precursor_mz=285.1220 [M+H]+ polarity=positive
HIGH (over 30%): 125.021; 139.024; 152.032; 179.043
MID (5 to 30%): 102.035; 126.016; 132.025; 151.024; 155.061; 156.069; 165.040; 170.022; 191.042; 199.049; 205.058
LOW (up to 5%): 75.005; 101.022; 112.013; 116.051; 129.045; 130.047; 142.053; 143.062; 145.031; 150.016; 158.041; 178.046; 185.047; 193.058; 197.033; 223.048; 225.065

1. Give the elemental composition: C14H15F3N2O
2. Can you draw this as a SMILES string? CC1(C)CN(c2ccc(C#N)c(C(F)(F)F)c2)CCO1
3. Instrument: Bruker timsTOF Pro 2
4. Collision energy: 60 eV
